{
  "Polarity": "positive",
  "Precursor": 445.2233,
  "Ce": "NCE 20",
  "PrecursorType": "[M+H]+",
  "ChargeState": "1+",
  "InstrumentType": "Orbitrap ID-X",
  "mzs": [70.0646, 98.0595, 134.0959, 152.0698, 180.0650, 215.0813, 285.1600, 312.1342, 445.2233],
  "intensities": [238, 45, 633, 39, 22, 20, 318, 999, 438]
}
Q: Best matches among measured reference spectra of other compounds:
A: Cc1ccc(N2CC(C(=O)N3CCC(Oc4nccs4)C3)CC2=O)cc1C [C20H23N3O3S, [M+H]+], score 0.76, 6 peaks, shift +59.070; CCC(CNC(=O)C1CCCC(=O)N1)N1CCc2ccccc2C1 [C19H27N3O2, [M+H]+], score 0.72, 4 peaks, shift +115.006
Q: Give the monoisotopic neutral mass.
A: 444.2161
Q: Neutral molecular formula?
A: C26H28N4O3
Q: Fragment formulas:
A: 312.1342 C17H18N3O3+; 285.1600 C17H21N2O2+; 152.0698 C8H10NO2+; 134.0959 C9H12N+; 98.0595 C5H8NO+; 70.0646 C4H8N+
Q: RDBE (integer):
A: 15
Q: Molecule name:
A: 1-(3,4-DIMETHYLPHENYL)-4-{2-[3-(4-METHYLPHENYL)-1,2,4-OXADIAZOL-5-YL]PYRROLIDINE-1-CARBONYL}PYRROLIDIN-2-ONE
Q: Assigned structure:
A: Cc1ccc(-c2noc(C3CCCN3C(=O)C3CC(=O)N(c4ccc(C)c(C)c4)C3)n2)cc1
